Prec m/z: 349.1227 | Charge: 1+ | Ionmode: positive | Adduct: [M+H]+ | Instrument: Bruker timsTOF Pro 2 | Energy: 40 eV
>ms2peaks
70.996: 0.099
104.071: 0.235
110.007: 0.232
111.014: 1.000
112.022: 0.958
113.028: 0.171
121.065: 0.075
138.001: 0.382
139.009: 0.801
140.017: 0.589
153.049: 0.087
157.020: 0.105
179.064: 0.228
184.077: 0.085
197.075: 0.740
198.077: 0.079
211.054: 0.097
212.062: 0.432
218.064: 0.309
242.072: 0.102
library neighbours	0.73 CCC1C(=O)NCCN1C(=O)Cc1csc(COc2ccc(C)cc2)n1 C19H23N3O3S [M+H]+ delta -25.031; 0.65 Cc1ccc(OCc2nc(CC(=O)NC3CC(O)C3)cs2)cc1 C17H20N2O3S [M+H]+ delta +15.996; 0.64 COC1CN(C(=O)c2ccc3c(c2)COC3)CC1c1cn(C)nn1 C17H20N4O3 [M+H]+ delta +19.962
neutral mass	348.1144
candidate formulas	C17H20N2O4S (+3.0 ppm), C11H21N6O3PS (+6.0 ppm), C14H24N2O4S2 (-6.7 ppm), C21H12N6 (+8.8 ppm); 95 CHNOPSFCl formulas within 10 ppm
formula	C17H20N2O4S
fragments	197.075 C9H13N2OS+; 140.017 C6H6NOS+; 139.009 C6H5NOS+; 112.022 C5H6NS+; 111.014 C5H5NS+
smiles	C1OCC(CNC(=O)Cc2csc(COc3ccc(C)cc3)n2)O1
